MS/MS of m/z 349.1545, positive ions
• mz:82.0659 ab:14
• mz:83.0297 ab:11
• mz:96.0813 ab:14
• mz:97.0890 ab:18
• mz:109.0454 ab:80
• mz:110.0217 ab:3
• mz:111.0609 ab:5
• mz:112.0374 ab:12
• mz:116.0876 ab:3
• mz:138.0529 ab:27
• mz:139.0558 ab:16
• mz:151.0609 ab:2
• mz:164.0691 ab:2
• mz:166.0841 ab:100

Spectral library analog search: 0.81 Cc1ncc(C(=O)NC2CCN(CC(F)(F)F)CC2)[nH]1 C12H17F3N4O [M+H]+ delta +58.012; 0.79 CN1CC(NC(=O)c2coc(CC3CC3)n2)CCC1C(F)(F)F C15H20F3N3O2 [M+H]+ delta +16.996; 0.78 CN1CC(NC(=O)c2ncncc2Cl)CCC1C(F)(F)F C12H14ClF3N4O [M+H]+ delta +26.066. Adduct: [M+H]+. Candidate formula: C16H20F4N2O2. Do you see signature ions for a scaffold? 109.0454 = fluorobenzyl. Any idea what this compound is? 2-(5-fluoro-2-methoxyphenyl)-N-[1-methyl-6-(trifluoromethyl)piperidin-3-yl]acetamide. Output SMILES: COc1ccc(F)cc1CC(=O)NC1CCC(C(F)(F)F)N(C)C1. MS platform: Bruker timsTOF Pro 2. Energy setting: 60 eV.
